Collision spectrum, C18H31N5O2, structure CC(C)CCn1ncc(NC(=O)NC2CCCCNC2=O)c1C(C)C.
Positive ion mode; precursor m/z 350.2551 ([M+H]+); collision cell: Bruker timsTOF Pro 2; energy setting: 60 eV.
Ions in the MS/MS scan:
big peaks:
84.0817 [C5H10N+] / 110.0355 [C4H4N3O+]
mid-size peaks:
152.0824 [C7H10N3O+]
small peaks:
111.0924 [C6H11N2+] / 129.1025 [C6H13N2O+] / 180.1145 [C9H14N3O+] / 222.1610 [C12H20N3O+]
Collision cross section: 197.3
